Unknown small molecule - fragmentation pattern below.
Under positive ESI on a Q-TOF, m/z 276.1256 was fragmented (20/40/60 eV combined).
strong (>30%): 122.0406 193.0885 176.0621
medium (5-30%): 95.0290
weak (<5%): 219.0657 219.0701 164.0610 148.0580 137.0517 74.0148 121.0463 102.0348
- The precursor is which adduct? [M+H]+
- Anyone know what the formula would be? C13H14FN5O
- Structure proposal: C=CCNC(=O)NCc1nc(-c2ccc(F)cc2)n[nH]1
